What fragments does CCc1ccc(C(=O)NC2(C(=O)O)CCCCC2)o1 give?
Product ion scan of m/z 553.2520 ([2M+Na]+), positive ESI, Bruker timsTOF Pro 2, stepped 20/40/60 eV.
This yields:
120.0783 3 C6H11NNa+, 162.0532 9 C7H9NNaO2+, 163.0376 12 C7H8NaO3+, 288.1211 100 C14H19NNaO4+
